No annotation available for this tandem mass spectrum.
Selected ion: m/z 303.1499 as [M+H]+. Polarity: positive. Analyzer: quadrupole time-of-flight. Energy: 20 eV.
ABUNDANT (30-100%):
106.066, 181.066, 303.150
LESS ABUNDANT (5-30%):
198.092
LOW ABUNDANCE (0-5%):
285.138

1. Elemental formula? C20H18N2O
2. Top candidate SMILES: c1cccc(CCNC(=O)c2ccc(-c3ccccc3)cc2)n1
3. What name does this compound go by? N-[2-(pyridin-2-yl)ethyl]-[1,1'-biphenyl]-4-carboxamide
